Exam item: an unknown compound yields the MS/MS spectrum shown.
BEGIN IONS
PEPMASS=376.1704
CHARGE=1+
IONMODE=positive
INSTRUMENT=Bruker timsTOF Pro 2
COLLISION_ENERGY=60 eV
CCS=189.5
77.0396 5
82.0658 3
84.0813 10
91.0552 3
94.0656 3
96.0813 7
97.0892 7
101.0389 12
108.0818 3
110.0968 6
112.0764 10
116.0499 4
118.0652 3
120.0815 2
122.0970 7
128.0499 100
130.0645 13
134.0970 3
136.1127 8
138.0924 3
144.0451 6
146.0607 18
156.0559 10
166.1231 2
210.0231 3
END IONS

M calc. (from [M+H]+): 376.1704 - 1.0073 = 375.1631 Da
Accurate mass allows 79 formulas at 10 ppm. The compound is C19H25N3O3S (+3.9 ppm, 9 rings plus double bonds).
How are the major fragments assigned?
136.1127 C9H14N+, loss of C10H12N2O3S
130.0645 C9H8N+, loss of C10H18N2O3S
128.0499 C9H6N+, loss of C10H20N2O3S
112.0764 C6H10NO+, loss of C13H16N2O2S
84.0813 C5H10N+, loss of C14H16N2O3S; tetrahydropyridinium (piperidine type)
Substructure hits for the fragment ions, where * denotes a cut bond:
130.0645 *c1cccc2cnccc12
128.0499 *c1cccc2cnccc12
112.0764 *C(*)C1CC(N)CCO1
84.0813 *C1CCCCN1*
Verdict: 2-[1-(isoquinoline-5-sulfonyl)piperidin-2-yl]oxan-4-amine, formula C19H25N3O3S, SMILES NC1CCOC(C2CCCCN2S(=O)(=O)c2cccc3cnccc23)C1.
Remember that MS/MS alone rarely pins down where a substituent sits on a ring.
